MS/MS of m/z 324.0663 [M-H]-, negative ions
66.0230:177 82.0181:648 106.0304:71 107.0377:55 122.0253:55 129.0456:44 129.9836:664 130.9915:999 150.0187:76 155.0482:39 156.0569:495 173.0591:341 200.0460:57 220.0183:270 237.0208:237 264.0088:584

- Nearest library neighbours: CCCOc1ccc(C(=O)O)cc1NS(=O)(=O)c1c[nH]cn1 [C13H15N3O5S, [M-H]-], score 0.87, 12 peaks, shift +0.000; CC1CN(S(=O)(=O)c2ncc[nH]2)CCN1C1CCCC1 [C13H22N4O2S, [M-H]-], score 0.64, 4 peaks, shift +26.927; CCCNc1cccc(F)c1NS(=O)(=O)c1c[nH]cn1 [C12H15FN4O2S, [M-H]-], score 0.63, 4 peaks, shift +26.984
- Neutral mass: 325.0732
- Which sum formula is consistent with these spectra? C13H15N3O5S
- Compound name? 3-(1H-imidazole-2-sulfonamido)-4-propoxybenzoic acid
- Tentative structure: CCCOc1ccc(C(=O)O)cc1NS(=O)(=O)c1ncc[nH]1
- Which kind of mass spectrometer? Bruker timsTOF Pro 2
- Collision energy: 40 eV
- Collision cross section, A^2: 163.4
